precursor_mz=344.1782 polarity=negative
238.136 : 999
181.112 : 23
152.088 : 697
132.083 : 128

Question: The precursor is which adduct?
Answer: [M-H]-
Question: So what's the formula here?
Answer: C19H24FN3O2
Question: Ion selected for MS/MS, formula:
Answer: C19H23FN3O2-
Question: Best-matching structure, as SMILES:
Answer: CN(C)Cc1ccc(CNC(=O)N(C)Cc2ccc(O)cc2)cc1F
Question: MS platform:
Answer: Bruker timsTOF Pro 2
Question: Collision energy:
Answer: 20/40/60 eV combined
Question: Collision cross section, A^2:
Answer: 182.2
